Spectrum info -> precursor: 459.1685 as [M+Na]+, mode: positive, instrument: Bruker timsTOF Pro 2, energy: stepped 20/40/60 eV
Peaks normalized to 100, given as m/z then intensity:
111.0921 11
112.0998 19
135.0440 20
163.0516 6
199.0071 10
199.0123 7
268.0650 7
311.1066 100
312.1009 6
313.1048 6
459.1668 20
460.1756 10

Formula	C20H28N4O5S
Fragments	311.1066 C14H19N2O4S+, 268.0650 C12H14NO4S+, 135.0440 C8H7O2+, 112.0998 C6H12N2+, 111.0921 C6H11N2+
Smiles	CC(C)(C)c1nc(CN2CCCN(S(=O)(=O)c3ccc4c(c3)OCCO4)CC2)no1
